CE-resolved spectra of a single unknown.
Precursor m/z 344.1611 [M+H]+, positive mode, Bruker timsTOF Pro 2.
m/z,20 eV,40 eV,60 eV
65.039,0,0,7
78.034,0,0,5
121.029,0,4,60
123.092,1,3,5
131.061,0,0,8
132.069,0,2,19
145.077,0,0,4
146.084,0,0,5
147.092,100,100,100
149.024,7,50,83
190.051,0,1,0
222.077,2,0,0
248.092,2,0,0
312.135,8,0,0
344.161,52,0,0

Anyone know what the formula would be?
C18H21N3O4
SMILES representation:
COC1CC(c2nc(C)c(C)[nH]2)N(C(=O)c2ccc3c(c2)OCO3)C1
Putative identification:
2-[(2S,4R)-1-(1,3-dioxaindane-5-carbonyl)-4-methoxypyrrolidin-2-yl]-4,5-dimethyl-1H-imidazole
